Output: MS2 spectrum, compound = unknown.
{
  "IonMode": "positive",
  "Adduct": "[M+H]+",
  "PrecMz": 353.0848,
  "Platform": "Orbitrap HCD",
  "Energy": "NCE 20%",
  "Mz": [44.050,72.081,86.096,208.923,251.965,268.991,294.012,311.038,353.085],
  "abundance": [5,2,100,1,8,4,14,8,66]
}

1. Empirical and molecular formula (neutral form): C14H22Cl2N2O2S
2. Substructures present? secondary amine, sulfonamide, benzene ring, aryl chloride
3. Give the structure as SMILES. CC(C)NCCN(C(C)C)S(=O)(=O)c1ccc(Cl)cc1Cl
